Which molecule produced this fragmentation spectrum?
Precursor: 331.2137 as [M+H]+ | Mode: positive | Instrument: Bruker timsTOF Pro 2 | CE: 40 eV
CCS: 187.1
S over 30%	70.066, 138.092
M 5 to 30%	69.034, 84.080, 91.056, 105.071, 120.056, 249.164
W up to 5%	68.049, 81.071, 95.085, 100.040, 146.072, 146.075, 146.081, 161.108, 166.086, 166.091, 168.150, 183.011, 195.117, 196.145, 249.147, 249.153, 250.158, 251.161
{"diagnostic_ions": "70.066 = pyrrolinium (proline/pyrrolidine immonium)", "formula": "C18H26N4O2", "smiles": "Cc1cnn(CC2CCCN2C(=O)C2CC(=O)N(CC3CC3)C2)c1"}
